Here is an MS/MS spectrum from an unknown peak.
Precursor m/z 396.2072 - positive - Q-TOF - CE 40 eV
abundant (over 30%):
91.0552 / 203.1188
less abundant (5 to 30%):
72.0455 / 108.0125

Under [M+H]+, neutral M equals 396.2072 - 1.0073 = 395.1999 Da.
Taking C18H29N5O3S from the 62 candidates at 10 ppm (+2.1 ppm error, RDBE 7).
Breaking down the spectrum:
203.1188 C12H15N2O+, loss of C6H15N3O2S
108.0125 C2H6NO2S+, loss of C16H24N4O
91.0552 C7H7+, loss of C11H23N5O3S; benzyl/tropylium
72.0455 C3H6NO+, loss of C15H24N4O2S
Fragment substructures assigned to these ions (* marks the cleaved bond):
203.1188 *C(=O)N1CCN(Cc2ccccc2)CC1
108.0125 *S(=O)(=O)N(C)C
91.0552 *Cc1ccccc1
Structure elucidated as c1ccccc1CN1CCN(C(=O)N2CCN(S(=O)(=O)N(C)C)CC2)CC1; its formula is C18H29N5O3S.
